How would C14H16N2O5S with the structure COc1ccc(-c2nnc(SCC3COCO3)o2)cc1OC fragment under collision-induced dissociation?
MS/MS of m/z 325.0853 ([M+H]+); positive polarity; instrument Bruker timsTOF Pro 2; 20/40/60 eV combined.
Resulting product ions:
77.0389 11
92.0498 15
120.0447 11
122.0367 9
148.0397 23
163.0633 99
165.0553 47
196.0430 9
205.0615 20
239.0490 21
295.0754 37
325.0862 100
CCS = 176.4
